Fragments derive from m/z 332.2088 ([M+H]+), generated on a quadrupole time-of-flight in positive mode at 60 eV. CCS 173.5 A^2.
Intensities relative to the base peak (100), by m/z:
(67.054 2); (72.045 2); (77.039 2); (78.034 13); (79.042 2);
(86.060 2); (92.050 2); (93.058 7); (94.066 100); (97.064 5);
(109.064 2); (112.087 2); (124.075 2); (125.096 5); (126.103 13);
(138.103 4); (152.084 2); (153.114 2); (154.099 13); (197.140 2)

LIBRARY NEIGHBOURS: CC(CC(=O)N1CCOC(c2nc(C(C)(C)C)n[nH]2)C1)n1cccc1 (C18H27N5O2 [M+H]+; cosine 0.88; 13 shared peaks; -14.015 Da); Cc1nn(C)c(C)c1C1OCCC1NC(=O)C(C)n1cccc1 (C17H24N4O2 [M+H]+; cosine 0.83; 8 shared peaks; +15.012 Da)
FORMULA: C17H25N5O2
GROUPS: amide; morpholine
SMILES: c1(C2CN(C(=O)CC(C)n3cccc3)CCO2)nc(CCC)n[nH]1
NAME: 1-[2-(3-propyl-1H-1,2,4-triazol-5-yl)morpholin-4-yl]-3-(1H-pyrrol-1-yl)butan-1-one
